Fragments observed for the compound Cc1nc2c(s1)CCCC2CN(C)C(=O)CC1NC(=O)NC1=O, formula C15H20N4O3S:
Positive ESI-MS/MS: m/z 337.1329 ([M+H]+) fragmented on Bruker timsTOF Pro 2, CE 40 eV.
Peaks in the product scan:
INTENSE | 154.0695 / 166.0694
MODERATE | 91.0549 / 97.0113 / 125.0429 / 168.0660 / 197.1111 / 277.1011
FAINT | 98.0243 / 132.0814 / 195.0954 / 337.1335
CCS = 170.1
